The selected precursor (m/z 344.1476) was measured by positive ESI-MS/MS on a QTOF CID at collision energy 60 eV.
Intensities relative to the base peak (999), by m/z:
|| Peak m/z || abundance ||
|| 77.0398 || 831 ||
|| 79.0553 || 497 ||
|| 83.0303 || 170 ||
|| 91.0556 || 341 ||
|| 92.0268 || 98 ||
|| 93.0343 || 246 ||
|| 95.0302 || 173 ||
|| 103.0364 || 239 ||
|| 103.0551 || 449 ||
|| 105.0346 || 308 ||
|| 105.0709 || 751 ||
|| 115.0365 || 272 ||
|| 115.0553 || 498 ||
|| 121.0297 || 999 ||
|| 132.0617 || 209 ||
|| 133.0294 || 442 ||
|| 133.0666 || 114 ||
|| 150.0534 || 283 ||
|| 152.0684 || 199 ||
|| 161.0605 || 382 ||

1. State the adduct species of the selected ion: [M+H]+
2. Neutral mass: 343.1395
3. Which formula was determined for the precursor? C17H21F3NO3+
4. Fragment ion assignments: 150.0534 C6H7F3N+; 115.0553 C6H8FO+; 103.0551 C5H8FO+
5. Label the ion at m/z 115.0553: C6H8FO+
6. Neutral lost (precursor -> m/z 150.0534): C11H14O3
7. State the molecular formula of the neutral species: C17H20F3NO3
8. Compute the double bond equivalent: 7
9. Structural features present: amide, methoxy, benzene ring, piperidine, trifluoromethyl
10. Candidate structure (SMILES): C=CCOc1ccccc1C(=O)N1CCC(OC)(C(F)(F)F)CC1
